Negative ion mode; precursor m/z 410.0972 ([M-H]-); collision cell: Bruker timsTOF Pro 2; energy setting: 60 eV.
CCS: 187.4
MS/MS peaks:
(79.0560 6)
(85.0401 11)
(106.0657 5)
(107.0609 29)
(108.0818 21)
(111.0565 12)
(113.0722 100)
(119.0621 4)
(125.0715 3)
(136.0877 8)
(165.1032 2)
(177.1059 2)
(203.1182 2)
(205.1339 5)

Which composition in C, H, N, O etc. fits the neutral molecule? C16H21N5O4S2. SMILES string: O=S(=O)(c1sc(=O)[nH]c1C)N1CCCC1C(=O)NCCC1(CCC#C)N=N1.
